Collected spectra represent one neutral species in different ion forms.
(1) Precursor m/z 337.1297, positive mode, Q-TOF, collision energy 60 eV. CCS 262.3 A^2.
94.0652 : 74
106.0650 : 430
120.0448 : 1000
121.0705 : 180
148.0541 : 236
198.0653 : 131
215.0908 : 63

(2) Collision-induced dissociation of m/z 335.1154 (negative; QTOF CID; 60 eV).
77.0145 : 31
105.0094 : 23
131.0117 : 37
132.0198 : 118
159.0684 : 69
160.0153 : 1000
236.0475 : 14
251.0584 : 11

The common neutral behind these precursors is 336.1224 from 337.1297 as [M+H]+; 336.1227 from 335.1154 as [M-H]-.
1. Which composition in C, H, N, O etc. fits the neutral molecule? C18H16N4O3
2. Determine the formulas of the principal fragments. from the [M+H]+ precursor, 120.0448 C7H6NO+; 106.0650 C7H8N+; 94.0652 C6H8N+
3. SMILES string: Cc1noc2ncc(NC(=O)c3ccc(NC(=O)C4CC4)cc3)cc12
